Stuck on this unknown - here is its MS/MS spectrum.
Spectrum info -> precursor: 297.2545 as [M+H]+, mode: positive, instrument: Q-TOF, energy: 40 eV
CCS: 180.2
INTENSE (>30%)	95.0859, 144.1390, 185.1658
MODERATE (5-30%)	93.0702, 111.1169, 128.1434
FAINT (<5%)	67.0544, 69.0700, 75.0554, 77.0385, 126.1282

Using [M+H]+, the arithmetic 297.2545 - 1.0073 gives 296.2472 Da for M.
10 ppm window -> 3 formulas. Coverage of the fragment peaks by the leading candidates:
C17H32N2O2 +2.9 ppm, 99%
C10H29FN8O +8.1 ppm, 22%
C12H30F2N6 -9.4 ppm, 22%
A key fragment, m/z 185.1658, matches C10H21N2O+ derived from C17H32N2O2 and has no counterpart in C12H30F2N6.
Formula C17H32N2O2 matches the most product ion signal (+2.9 ppm, 3 rings plus double bonds).
Product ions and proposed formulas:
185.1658 C10H21N2O+, loss of C7H12O
144.1390 C8H18NO+, loss of C9H15NO
128.1434 C8H18N+, loss of C9H15NO2
111.1169 C8H15+, loss of C9H18N2O2
95.0859 C7H11+, loss of C10H22N2O2
93.0702 C7H9+, loss of C10H24N2O2
75.0554 C2H7N2O+, loss of C15H26O
69.0700 C5H9+, loss of C12H24N2O2
The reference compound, CN(C(=O)NCC1CCCCCC1)C1CCC(CO)CC1, has the formula C17H32N2O2.
